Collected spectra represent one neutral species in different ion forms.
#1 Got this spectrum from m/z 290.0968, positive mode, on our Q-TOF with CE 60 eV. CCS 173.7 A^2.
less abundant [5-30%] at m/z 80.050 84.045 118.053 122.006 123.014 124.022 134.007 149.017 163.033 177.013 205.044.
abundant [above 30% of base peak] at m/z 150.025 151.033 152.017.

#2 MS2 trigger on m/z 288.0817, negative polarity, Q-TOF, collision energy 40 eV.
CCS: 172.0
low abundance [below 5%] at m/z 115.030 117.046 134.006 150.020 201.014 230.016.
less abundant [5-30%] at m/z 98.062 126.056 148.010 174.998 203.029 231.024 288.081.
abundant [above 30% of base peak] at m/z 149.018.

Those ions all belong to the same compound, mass 289.0895 from 290.0968 as [M+H]+, 289.0890 from 288.0817 as [M-H]-.
Identify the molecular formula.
C14H15N3O2S
Top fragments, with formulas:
from the [M+H]+ precursor, 205.044 C10H9N2OS+, 151.033 C7H7N2S+, 150.025 C7H6N2S+, 149.017 C7H5N2S+, 134.007 C7H4NS+
Structure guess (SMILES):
CCN1CC(C(=O)Nc2ccc3scnc3c2)CC1=O
